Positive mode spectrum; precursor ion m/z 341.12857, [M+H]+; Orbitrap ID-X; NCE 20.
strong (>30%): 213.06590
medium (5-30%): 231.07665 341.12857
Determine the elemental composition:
C22H16N2O2
Calculated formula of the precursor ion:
C22H17N2O2+
The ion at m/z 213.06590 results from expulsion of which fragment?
C10H8
Can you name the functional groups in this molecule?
ketone; benzene ring; pyrazole
Any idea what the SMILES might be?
CC(=O)c1nn(-c2ccccc2)cc1C(=O)c1cccc2ccccc12
